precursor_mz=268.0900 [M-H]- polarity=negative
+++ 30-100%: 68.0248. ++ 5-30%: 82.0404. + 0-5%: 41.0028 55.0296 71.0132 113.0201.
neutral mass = 269.0976
formula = C12H13F2N3O2
fragments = 82.0404 C3H4N3-, 71.0132 C3H3O2-, 68.0248 C2H2N3-
smiles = CC(O)C(O)(Cn1cncn1)c1ccc(F)cc1F
instrument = Orbitrap ID-X
collision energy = 60% (normalized)
